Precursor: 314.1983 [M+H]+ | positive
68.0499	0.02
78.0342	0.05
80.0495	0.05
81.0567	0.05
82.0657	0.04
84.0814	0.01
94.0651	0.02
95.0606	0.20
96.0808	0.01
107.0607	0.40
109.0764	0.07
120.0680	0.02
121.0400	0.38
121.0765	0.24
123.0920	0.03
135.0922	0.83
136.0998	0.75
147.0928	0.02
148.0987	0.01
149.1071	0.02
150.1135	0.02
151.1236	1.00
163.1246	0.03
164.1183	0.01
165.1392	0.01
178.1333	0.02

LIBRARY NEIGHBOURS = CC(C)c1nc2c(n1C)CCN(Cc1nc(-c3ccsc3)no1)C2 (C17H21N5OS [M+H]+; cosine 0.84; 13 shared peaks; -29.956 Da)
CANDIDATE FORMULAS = C17H23N5O (+2.4 ppm), C15H28N3O2P (-2.8 ppm), C13H28FNO6 (+3.1 ppm), C11H25F2N5O3 (-4.9 ppm), C12H23F4N5 (+6.6 ppm); 16 CHNOPSFCl formulas within 10 ppm
FORMULA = C17H23N5O
SMILES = CC(C)c1nc2c(n1C)CCN(CC(=O)Nc1cccnc1)C2
INSTRUMENT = Bruker timsTOF Pro 2
COLLISION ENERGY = 60 eV
CCS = 176.9
